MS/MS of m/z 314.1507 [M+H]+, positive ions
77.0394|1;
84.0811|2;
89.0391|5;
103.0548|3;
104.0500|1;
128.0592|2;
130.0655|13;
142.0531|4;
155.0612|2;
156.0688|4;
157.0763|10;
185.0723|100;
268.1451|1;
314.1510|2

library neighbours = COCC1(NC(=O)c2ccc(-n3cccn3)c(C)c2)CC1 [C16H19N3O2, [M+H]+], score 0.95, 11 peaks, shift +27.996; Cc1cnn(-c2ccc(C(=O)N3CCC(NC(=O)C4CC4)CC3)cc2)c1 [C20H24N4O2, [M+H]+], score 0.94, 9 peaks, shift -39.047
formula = C17H19N3O3
smiles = O=C(O)C1(C)CCCN1C(=O)c1ccc(-n2cccn2)c(C)c1
instrument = Bruker timsTOF Pro 2
collision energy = 20/40/60 eV combined
ccs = 175.8
